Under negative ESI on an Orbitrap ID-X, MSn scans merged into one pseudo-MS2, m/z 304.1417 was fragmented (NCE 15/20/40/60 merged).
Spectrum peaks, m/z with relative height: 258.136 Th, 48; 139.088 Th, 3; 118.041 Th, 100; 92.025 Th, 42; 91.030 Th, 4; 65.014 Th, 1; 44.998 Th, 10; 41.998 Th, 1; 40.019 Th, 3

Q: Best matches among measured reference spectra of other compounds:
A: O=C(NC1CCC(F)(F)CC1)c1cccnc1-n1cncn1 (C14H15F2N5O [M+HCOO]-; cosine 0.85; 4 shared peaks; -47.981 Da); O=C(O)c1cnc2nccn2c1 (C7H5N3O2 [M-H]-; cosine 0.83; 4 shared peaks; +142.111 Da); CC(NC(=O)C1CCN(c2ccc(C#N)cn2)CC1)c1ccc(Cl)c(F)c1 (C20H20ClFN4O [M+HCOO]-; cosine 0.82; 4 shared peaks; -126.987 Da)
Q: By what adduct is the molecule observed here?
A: [M+HCOO]-
Q: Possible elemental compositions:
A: C13H17N5O (+0.7 ppm), C13H25NS2 (+2.5 ppm), C10H18FN5O2 (-3.7 ppm)
Q: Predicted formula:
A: C13H17N5O
Q: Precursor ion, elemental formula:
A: C14H18N5O3-
Q: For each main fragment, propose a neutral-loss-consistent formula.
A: 258.136 C13H16N5O-; 118.041 C6H4N3-; 40.019 C2H2N-
Q: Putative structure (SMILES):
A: O=C(NC1CCCNC1C)c1cnc2nccn2c1
Q: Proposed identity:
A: rac-N-[(2R,3R)-2-methylpiperidin-3-yl]imidazo[1,2-a]pyrimidine-6-carboxamide
